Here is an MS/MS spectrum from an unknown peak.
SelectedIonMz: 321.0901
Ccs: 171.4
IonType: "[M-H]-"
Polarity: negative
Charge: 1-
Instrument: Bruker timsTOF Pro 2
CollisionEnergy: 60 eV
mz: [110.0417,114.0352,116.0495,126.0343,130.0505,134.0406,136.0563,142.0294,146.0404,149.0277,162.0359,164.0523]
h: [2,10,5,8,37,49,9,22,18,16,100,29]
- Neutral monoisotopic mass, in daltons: 322.0965
- Which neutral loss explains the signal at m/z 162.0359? C6H9NO4
- Proposed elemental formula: C15H15FN2O5
- Rings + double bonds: 9
- Give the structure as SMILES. O=C1CC(C(=O)N2CCOC(C(=O)O)C2)c2ccc(F)cc2N1
